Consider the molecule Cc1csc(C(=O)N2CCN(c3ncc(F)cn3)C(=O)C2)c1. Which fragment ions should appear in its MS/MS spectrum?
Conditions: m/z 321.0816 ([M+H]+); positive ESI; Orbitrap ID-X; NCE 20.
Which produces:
125.0051 65 C6H5OS+
140.0615 27 C6H7FN3+
168.0474 100 C8H10NOS+
293.0868 15 C13H14FN4OS+
321.0816 38 C14H14FN4O2S+
